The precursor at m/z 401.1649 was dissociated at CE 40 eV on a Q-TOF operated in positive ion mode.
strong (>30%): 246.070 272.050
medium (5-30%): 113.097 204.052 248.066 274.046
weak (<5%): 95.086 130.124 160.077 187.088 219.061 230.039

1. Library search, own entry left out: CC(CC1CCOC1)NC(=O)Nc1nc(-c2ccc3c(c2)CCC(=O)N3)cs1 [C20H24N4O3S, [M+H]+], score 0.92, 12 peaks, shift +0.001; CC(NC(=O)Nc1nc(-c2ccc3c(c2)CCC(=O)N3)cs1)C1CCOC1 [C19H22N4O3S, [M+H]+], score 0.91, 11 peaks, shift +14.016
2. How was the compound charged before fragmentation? [M+H]+
3. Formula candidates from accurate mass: C20H24N4O3S (+1.8 ppm), C16H29FO8S (+2.3 ppm), C22H25ClN2O3 (+5.6 ppm); 130 CHNOPSFCl formulas within 10 ppm
4. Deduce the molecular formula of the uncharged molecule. C20H24N4O3S
5. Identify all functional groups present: lactam; urea; benzene ring; thiazole
6. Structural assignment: CC1(CNC(=O)Nc2nc(-c3ccc4c(c3)CCC(=O)N4)cs2)CCOCC1
7. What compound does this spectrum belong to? 1-[(4-methyloxan-4-yl)methyl]-3-[4-(2-oxo-1,2,3,4-tetrahydroquinolin-6-yl)-1,3-thiazol-2-yl]urea
